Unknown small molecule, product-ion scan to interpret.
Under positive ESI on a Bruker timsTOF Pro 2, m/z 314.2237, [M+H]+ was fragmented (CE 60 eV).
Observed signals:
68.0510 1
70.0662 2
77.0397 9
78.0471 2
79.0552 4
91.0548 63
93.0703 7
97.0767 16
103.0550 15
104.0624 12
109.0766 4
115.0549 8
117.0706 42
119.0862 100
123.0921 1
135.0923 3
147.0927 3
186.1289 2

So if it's [M+H]+, the molecule itself is 314.2237 - 1.0073 = 313.2164 Da.
Mass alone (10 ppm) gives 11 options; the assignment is C19H27N3O, error +3.2 ppm, RDBE 8.
The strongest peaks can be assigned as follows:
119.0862 C9H11+, loss of C10H17N3O
117.0706 C9H9+, loss of C10H19N3O
115.0549 C9H7+, loss of C10H21N3O
104.0624 C8H8+, loss of C11H20N3O
103.0550 C8H7+, loss of C11H21N3O
97.0767 C5H9N2+, loss of C14H19NO
93.0703 C7H9+, loss of C12H19N3O
91.0548 C7H7+, loss of C12H21N3O; benzyl/tropylium
77.0397 C6H5+, loss of C13H23N3O; phenyl
Rough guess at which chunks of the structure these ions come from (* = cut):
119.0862 *CCc1cccc(C)c1
117.0706 *CCc1cccc(C)c1
104.0624 *Cc1cccc(C)c1
103.0550 *Cc1cccc(C)c1
Everything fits COC1CC(c2nc(C)c(C)[nH]2)N(CCc2cccc(C)c2)C1, a C19H27N3O molecule.
